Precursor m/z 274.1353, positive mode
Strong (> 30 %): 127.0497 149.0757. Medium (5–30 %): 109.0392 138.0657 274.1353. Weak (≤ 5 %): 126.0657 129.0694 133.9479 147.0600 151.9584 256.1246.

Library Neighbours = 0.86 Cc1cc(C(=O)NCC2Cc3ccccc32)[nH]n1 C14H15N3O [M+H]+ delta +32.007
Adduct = [M+H]+
Formula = C15H16FN3O
Precursor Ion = C15H17FN3O+
Fragments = 149.0757 C10H10F+; 138.0657 C6H8N3O+; 109.0392 C5H5N2O+
Smiles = Cn1cnc(C(=O)N2CCCC2c2ccc(F)cc2)c1
Instrument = Orbitrap ID-X
Collision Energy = NCE 30%
